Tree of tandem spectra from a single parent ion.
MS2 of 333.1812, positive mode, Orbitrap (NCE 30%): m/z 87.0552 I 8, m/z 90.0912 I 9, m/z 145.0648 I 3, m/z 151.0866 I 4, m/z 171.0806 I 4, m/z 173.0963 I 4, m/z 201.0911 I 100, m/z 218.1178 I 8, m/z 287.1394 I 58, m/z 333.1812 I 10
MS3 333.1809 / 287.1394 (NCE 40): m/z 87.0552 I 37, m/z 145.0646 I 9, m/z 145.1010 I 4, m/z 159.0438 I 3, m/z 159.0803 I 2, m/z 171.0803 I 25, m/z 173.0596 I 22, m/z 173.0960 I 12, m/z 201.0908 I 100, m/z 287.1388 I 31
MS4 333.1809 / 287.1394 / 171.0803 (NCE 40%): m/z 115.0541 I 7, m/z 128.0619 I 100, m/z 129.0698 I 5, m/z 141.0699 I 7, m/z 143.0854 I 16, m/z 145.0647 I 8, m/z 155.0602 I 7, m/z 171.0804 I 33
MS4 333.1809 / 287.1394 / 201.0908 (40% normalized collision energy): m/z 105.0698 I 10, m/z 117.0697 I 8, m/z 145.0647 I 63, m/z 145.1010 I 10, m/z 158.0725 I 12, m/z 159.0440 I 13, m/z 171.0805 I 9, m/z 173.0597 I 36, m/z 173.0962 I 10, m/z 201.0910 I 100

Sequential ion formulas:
C18H25N2O4+, minus C2H6O gives C16H19N2O3+, minus C4H8N2O2 gives C12H11O+
C18H25N2O4+, minus C2H6O gives C16H19N2O3+, minus C3H6N2O gives C13H13O2+
Adduct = [M+H]+
Formula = C18H24N2O4
Smiles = CCOCCN1C(=O)NC2c3cc(C)ccc3OC13CCCOC23
